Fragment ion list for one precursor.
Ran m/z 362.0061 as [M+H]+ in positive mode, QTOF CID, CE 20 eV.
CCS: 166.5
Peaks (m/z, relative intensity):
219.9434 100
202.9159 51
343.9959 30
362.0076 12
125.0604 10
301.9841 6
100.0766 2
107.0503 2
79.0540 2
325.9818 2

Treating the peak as [M+H]+ leaves a neutral of 362.0061 - 1.0073 = 360.9988 Da.
The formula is C13H16BrNO4S (+1.3 ppm, RDBE 6).
Formulas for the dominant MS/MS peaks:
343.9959 C13H15BrNO3S+, loss of water (H2O)
301.9841 C11H13BrNO2S+, loss of acetic acid (C2H4O2)
219.9434 C6H7BrNOS+, loss of C7H10O3
202.9159 C6H4BrOS+, loss of C7H13NO3
125.0604 C7H9O2+, loss of C6H8BrNO2S
Substructure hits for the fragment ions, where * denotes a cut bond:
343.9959 *C(=O)CC1(NC(=O)c2scc(C)c2Br)CCOCC1
301.9841 *C1(NC(=O)c2scc(C)c2Br)CCOCC1
219.9434 *NC(=O)c1scc(C)c1Br
202.9159 *C(=O)c1scc(C)c1Br
The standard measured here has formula C13H16BrNO4S and structure Cc1csc(C(=O)NC2(CC(=O)O)CCOCC2)c1Br.
